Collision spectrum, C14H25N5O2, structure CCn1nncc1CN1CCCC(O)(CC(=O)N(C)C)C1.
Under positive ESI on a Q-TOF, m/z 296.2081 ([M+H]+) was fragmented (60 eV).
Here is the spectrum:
#mass  height  label
72.046  36  C3H6NO+
77.040  20
79.055  16  C6H7+
80.050  28  C5H6N+
82.041  22  C3H4N3+
91.055  30
93.058  16  C6H7N+
94.066  34  C6H8N+
96.082  99  C6H10N+
108.082  52  C7H10N+
110.097  23  C7H12N+
112.077  100  C6H10NO+
122.097  16  C8H12N+
136.077  61  C8H10NO+
138.092  34  C8H12NO+
152.108  28  C9H14NO+
